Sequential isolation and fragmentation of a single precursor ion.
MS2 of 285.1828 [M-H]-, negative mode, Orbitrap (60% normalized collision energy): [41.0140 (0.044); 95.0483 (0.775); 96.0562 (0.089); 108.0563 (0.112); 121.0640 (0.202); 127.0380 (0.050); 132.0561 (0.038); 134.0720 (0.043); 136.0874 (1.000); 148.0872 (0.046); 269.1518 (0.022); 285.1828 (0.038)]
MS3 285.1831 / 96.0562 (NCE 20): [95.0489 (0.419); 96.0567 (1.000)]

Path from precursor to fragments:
C15H21N6-, minus C11H15N3 gives C4H6N3-
FORMULA: C15H22N6
SMILES: Cc1nc(C2CCCN(c3cc(C(C)C)ncn3)C2)n[nH]1
